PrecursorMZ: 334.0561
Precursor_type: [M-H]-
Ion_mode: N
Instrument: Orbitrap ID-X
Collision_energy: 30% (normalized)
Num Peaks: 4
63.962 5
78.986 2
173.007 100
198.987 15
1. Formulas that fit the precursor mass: C8H16ClF2N5O3S (+1.0 ppm), C10H18N5O2PS2 (-1.7 ppm), C16H14FNO4S (+1.8 ppm), C17H10FN5S (-2.1 ppm), C12H13N7OS2 (+3.2 ppm); 43 CHNOPSFCl formulas within 5 ppm
2. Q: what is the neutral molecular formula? C16H14FNO4S
3. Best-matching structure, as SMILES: O=S(=O)(CC(=O)Nc1cccc(C(C)=O)c1)c1ccc(F)cc1
